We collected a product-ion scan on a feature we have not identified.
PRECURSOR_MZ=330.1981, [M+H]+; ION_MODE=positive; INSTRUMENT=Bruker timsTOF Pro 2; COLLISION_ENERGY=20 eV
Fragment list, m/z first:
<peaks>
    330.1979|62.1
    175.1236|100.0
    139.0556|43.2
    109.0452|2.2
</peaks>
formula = C19H24FN3O
smiles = COc1ccc(F)cc1CNC1CCN(Cc2ccncc2)CC1
name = N-[(5-fluoro-2-methoxyphenyl)methyl]-1-[(pyridin-4-yl)methyl]piperidin-4-amine
